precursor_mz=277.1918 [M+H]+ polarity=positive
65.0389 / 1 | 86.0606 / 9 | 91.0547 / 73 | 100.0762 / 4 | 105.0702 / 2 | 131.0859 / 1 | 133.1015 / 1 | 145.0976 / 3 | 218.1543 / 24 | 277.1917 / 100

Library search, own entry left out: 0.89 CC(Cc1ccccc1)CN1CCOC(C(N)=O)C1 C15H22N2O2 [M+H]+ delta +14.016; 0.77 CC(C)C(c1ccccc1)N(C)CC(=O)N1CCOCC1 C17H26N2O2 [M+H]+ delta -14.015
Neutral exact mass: 276.1838
Suggest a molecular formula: C16H24N2O2
Write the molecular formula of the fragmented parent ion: C16H25N2O2+
Double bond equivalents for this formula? 6
Output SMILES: CNC(=O)C1CN(CCCCc2ccccc2)CCO1
Which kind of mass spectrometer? Bruker timsTOF Pro 2
Collision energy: stepped 20/40/60 eV
CCS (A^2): 163.0
